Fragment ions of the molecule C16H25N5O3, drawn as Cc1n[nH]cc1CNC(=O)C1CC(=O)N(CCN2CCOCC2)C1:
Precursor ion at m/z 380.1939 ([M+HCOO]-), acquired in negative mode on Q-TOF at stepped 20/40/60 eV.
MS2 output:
# mass,height
240.1357,1.00
334.1882,0.34
98.0245,0.13
CCS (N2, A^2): 191.6
